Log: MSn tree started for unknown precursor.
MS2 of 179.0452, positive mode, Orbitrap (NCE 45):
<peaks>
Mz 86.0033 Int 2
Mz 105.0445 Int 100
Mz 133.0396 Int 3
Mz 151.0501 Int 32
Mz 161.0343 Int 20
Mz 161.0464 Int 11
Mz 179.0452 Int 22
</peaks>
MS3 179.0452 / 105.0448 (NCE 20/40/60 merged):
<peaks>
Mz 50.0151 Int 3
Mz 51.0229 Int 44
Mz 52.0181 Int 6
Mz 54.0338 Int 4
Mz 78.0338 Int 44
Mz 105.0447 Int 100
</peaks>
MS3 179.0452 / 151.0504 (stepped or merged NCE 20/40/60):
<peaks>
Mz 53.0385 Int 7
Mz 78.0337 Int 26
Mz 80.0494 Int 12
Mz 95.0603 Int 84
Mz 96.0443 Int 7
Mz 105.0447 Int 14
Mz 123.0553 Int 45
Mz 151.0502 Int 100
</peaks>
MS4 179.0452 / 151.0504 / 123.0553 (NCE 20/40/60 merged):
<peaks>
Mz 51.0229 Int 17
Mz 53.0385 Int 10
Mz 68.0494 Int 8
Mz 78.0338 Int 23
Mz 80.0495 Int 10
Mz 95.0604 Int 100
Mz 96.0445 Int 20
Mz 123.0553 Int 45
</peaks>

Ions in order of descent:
C8H7N2O3+, minus C2H2O3 gives C6H5N2+
C8H7N2O3+, minus CO gives C7H7N2O2+, minus CO gives C6H7N2O+
Q: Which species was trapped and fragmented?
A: [M+H]+
Q: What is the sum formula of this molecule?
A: C8H6N2O3
Q: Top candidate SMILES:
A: O=C(O)c1cccc2[nH]c(=O)[nH]c12
